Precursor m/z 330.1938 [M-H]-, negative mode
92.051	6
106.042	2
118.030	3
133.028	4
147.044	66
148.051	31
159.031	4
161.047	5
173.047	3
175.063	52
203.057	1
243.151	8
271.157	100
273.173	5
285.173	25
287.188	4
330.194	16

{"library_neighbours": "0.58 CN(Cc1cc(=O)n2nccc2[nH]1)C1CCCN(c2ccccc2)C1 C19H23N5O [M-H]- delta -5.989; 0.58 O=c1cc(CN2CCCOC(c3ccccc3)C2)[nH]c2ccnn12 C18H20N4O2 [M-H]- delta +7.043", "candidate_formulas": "C17H25N5O2 (+0.8 ppm), C12H28F3N5S (-2.0 ppm), C16H29NO6 (+4.8 ppm), C14H29N5O2S (-9.4 ppm); 16 CHNOPSFCl formulas within 10 ppm", "formula": "C17H25N5O2", "fragments": "271.157 C15H19N4O-; 175.063 C8H7N4O-; 148.051 C7H6N3O-", "smiles": "NC(=O)CN(CCC1CCCCC1)Cc1cc(=O)n2nccc2[nH]1", "instrument": "Bruker timsTOF Pro 2", "collision_energy": "40 eV", "ccs": "178.0"}
